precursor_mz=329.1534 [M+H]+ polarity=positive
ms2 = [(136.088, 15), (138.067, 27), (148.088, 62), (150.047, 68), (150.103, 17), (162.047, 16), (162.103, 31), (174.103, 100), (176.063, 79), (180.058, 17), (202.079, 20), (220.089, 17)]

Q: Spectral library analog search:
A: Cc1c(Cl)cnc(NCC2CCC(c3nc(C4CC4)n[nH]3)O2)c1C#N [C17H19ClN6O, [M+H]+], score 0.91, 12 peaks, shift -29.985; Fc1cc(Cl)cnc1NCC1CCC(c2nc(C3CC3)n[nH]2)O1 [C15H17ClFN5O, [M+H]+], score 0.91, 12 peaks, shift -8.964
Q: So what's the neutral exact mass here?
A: 328.1448
Q: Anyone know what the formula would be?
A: C16H17FN6O
Q: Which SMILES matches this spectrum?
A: N#Cc1cnc(NCC2CCC(c3nc(C4CC4)n[nH]3)O2)c(F)c1
Q: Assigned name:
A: 6-({[(2R,5S)-5-(3-cyclopropyl-1H-1,2,4-triazol-5-yl)oxolan-2-yl]methyl}amino)-5-fluoropyridine-3-carbonitrile
Q: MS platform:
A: Bruker timsTOF Pro 2
Q: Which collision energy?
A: 40 eV
